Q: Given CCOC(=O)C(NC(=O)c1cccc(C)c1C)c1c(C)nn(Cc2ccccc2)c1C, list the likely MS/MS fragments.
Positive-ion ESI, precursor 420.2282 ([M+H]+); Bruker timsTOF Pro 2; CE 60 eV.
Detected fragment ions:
133.0653 (57, C9H9O+), 125.0716 (28), 122.0718 (37), 109.0765 (24, C6H9N2+), 105.0703 (69, C8H9+), 91.0547 (999, C7H7+)
